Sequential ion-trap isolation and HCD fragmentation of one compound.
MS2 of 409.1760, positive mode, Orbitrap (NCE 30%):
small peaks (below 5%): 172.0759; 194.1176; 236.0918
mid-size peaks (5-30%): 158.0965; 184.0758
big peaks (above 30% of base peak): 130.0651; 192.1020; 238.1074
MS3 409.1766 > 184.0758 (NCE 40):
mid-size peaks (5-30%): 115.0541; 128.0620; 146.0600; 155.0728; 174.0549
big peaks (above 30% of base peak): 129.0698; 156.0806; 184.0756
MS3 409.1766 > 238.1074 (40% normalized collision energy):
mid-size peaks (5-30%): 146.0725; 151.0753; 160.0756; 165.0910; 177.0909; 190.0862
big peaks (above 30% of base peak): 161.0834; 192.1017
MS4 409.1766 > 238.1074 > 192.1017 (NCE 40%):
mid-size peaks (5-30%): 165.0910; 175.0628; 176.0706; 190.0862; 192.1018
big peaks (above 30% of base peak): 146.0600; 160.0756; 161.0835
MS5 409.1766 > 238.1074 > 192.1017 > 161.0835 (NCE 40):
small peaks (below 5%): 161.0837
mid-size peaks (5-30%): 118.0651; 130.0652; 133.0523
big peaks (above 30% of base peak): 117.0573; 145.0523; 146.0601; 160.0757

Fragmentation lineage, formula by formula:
C23H25N2O5+ -(C11H15NO4)-> C12H10NO+
C23H25N2O5+ -(C11H9NO)-> C12H16NO4+ -(CH2O2)-> C11H14NO2+ -(CH3O)-> C10H11NO+
{"adduct": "[M+H]+", "formula": "C23H24N2O5", "class": "Tryptamines and derivatives", "smiles": "COc1cc2c(cc1OC)CN(C(=O)CCc1c[nH]c3ccccc13)C(C(=O)O)C2"}
